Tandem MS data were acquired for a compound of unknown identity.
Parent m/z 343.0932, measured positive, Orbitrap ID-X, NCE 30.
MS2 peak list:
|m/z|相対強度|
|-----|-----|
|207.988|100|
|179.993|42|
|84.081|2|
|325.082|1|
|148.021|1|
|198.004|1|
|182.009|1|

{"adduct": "[M+H]+", "formula": "C18H18N2OS2", "name": "2-(1,3-benzothiazol-2-ylsulfanyl)-N-(2-ethyl-6-methylphenyl)acetamide", "smiles": "s1c(SCC(=O)Nc2c(C)cccc2CC)nc2ccccc12"}
